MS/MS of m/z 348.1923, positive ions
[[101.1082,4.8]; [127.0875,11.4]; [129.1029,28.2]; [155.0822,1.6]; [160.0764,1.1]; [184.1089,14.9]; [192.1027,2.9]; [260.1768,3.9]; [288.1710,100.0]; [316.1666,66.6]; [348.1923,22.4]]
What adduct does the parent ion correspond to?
[M+H]+
If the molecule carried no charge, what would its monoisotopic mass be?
347.1845
Formulas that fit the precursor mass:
C18H25N3O4 (+1.5 ppm), C17H30ClNO4 (-3.8 ppm), C19H26FN3S (+5.4 ppm), C11H22FN9O3 (+5.9 ppm), C17H28F2NO2P (+7.1 ppm); 35 CHNOPSFCl formulas within 10 ppm
Deduce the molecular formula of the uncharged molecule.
C18H25N3O4
What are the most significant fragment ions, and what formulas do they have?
316.1666 C17H22N3O3+; 288.1710 C16H22N3O2+; 129.1029 C6H13N2O+
Give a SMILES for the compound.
c1ccccc1C(C)(CNC(=O)N1CC(=O)N(C)C(C)C1)C(=O)OC
MS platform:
Bruker timsTOF Pro 2
Which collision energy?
20 eV
Collision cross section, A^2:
183.3
